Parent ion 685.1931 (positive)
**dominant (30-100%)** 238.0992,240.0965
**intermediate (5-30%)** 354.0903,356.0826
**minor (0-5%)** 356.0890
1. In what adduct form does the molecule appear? [2M+Na]+
2. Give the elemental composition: C15H22ClNO3S
3. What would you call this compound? 4-chloro-N-[1-(ethanesulfonyl)propan-2-yl]-N-ethyl-2-methylbenzamide
4. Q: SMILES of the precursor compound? CCN(C(=O)c1ccc(Cl)cc1C)C(C)CS(=O)(=O)CC
5. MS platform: Bruker timsTOF Pro 2
6. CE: 60 eV
7. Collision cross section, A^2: 248.3
